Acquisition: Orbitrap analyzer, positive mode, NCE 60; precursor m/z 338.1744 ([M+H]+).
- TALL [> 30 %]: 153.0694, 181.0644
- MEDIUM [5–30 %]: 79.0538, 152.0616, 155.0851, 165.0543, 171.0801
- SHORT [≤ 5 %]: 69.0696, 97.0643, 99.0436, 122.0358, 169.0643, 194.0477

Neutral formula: C21H23NO3
Functional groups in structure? amide, benzene ring
Propose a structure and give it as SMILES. O=C(NC1CCC2OCCOC2C1)c1ccc(-c2ccccc2)cc1
